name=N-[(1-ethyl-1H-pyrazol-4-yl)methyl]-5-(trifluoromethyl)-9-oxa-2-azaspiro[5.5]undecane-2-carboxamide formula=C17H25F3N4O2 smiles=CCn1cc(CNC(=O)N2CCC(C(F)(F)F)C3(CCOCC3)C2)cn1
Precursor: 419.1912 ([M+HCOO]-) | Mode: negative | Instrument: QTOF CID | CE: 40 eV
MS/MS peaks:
mz:106.042; intensity:3
mz:147.068; intensity:3; id:C7H7N4-
mz:150.067; intensity:59; id:C7H8N3O-
mz:152.086; intensity:3
mz:182.098; intensity:54
mz:222.089; intensity:5
mz:353.179; intensity:100; id:C17H23F2N4O2-
mz:373.190; intensity:12
Collision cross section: 191.4
